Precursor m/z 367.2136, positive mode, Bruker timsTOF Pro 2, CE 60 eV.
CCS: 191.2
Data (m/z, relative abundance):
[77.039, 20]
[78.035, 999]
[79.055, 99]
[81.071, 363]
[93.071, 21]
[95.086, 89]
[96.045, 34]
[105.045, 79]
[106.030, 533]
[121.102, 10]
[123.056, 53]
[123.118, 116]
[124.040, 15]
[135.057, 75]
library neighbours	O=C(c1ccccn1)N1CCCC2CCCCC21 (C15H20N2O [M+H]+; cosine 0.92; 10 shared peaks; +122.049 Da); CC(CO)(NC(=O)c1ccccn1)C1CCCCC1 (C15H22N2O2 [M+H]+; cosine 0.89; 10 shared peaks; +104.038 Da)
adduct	[M+H]+
neutral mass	366.2056
candidate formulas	C21H26N4O2 (+2.0 ppm), C11H24F2N10O2 (+3.1 ppm), C17H32ClFN2O3 (-6.1 ppm), C26H26N2 (-8.9 ppm), C17H22N10 (+9.4 ppm); 42 CHNOPSFCl formulas within 10 ppm
formula	C21H26N4O2
fragments	135.057 C7H7N2O+, 123.118 C9H15+, 106.030 C6H4NO+, 105.045 C6H5N2+, 95.086 C7H11+, 81.071 C6H9+, 79.055 C6H7+, 78.035 C5H4N+
smiles	CC1CC(C)(C)C(CNC(=O)c2ccccn2)C1NC(=O)c1ccccn1
